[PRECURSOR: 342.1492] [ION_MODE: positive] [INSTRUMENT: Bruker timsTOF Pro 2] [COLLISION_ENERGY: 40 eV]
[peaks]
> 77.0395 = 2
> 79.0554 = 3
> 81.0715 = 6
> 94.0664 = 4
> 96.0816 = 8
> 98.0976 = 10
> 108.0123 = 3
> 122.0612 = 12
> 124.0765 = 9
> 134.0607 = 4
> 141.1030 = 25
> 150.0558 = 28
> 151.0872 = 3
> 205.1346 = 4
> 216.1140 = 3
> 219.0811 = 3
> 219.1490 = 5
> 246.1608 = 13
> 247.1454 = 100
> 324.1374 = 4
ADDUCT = [M+H]+
CANDIDATE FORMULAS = C15H23N3O4S (+2.9 ppm), C10H21ClF5N5 (+4.0 ppm), C10H21F2N7O2S (-7.7 ppm), C19H15N7 (+8.9 ppm); 54 CHNOPSFCl formulas within 10 ppm
FORMULA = C15H23N3O4S
SMILES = C(NS(C)(=O)=O)C1CCCCN1C(=O)c1noc2c1CCCC2
